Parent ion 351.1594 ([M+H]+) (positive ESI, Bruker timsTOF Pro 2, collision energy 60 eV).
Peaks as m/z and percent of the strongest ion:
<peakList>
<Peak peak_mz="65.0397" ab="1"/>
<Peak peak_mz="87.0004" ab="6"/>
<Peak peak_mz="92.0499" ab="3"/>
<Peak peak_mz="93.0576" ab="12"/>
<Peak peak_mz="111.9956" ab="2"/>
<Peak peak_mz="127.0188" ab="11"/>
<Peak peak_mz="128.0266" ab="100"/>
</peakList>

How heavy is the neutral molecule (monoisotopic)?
350.1510
Molecular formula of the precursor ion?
C17H24ClN4O2+
For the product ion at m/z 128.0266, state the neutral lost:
C11H17N3O2
Identify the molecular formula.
C17H23ClN4O2
What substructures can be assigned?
amide, imidazole, aryl chloride
Structural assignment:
c1(CN(C)C(=O)C2CCOC2c2nccn2CC)cc(Cl)cn1C
